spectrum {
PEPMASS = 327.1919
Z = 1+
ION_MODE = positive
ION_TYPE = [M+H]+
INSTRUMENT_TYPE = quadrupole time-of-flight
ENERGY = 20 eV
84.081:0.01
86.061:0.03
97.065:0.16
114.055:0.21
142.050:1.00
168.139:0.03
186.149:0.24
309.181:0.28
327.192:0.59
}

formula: C16H26N2O5
smiles: CC1(C)CN(C(=O)CN2CCOCC2=O)CC2(CCCOC2)O1
